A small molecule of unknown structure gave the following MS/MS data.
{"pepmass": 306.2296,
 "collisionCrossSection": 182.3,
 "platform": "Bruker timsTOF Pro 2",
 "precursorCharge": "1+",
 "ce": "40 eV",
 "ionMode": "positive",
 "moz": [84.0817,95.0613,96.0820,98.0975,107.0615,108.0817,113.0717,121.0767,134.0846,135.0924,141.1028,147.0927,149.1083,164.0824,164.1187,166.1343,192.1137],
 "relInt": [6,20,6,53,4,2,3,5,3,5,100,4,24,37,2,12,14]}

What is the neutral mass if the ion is [M+H]+? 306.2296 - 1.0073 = 305.2223 Da.
Within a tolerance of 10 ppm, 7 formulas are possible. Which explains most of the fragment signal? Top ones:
C13H28FN5O2 -1.2 ppm, 55%
C16H27N5O +2.5 ppm, 98%
C14H32N3O2P -2.9 ppm, 55%
C16H35NS2 +4.0 ppm, 20%
C13H31N5OS -8.5 ppm, 54%
Since C16H27N5O explains more fragment intensity than any rival, it was chosen (+2.5 ppm, RDBE 6).
My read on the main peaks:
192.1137 C10H14N3O+, loss of C6H14N2
166.1343 C9H16N3+, loss of C7H12N2O
164.0824 C8H10N3O+, loss of C8H18N2
149.1083 C9H13N2+, loss of C7H15N3O
141.1028 C7H13N2O+, loss of C9H15N3
98.0975 C6H12N+, loss of C10H16N4O
95.0613 C5H7N2+, loss of C11H21N3O
Matched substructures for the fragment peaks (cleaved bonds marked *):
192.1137 *C(=O)N1CCC(c2c[nH]nc2C)CC1
166.1343 *N1CCC(c2c[nH]nc2C)CC1
149.1083 *CCC(CC*)c1c[nH]nc1C
141.1028 *C(=O)NC1CCN(C)CC1
Output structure Cc1n[nH]cc1C1CCN(C(=O)NC2CCN(C)CC2)CC1, formula C16H27N5O.
